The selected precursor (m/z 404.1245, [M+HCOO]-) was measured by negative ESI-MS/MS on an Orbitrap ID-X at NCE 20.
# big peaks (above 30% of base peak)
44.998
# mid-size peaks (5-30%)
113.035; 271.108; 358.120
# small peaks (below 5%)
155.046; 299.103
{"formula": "C21H17N3O3", "fragments": "358.120 C21H16N3O3-; 44.998 CHO2-", "smiles": "c1ccccc1C1Cc2cc(C(=O)NCc3ncccn3)ccc2C(=O)O1", "name": "1-oxo-3-phenyl-N-[(pyrimidin-2-yl)methyl]-3,4-dihydro-1H-2-benzopyran-6-carboxamide"}
